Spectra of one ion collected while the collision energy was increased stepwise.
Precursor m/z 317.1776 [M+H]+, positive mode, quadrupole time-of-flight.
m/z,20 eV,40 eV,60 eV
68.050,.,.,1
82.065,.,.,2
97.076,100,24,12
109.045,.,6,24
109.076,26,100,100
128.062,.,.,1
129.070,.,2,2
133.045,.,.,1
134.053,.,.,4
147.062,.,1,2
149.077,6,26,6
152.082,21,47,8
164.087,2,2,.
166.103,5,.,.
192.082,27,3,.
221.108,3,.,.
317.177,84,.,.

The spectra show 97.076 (C5H9N2+) as the strongest signal at low energy, with 109.076 (C6H9N2+) taking its place at high energy.
Can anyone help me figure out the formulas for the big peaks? 192.082 C11H11FNO+; 152.082 C7H10N3O+; 149.077 C10H10F+; 109.076 C6H9N2+; 109.045 C7H6F+; 97.076 C5H9N2+
Formula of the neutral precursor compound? C17H21FN4O
Best-matching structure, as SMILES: Cc1c(CNC(=O)N2CCCC2c2ccc(F)cc2)cnn1C
